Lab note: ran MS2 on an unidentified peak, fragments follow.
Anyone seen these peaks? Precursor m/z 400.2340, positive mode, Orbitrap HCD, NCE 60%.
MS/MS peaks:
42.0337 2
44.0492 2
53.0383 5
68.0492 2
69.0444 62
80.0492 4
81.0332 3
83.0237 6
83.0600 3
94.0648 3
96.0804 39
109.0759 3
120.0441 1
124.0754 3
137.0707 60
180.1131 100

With [M+H]+ as the ion type, we get M = 400.2340 - 1.0073 = 399.2267.
The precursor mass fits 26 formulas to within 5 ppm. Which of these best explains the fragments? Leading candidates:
C21H29N5O3 -0.8 ppm, 100%
C16H30ClN9O +1.4 ppm, 100%
C15H30N9O2P +1.8 ppm, 100%
Parsimony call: C21H29N5O3 (-0.8 ppm, RDBE 10) beats C16H30ClN9O, which covers the fragments equally but needs more heteroatom kinds.
Product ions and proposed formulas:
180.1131 C9H14N3O+, loss of C12H16N2O2
137.0707 C7H9N2O+, loss of C14H21N3O2
96.0804 C6H10N+, loss of C15H20N4O3
83.0237 C3H3N2O+, loss of C18H27N3O2
80.0492 C5H6N+, loss of C16H24N4O3
69.0444 C3H5N2+, loss of C18H25N3O3
53.0383 C4H5+, loss of C17H25N5O3
Structural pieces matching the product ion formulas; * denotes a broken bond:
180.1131 *CN1CCC(c2nc(C)no2)CC1
96.0804 *CN1CCC(*)CC1
83.0237 *c1nc(C)no1
80.0492 *C1CCN(*)CC1
These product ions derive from Cc1noc(C2CCN(CC(=O)Nc3ccccc3C(=O)NCC(C)C)CC2)n1, molecular formula C21H29N5O3.
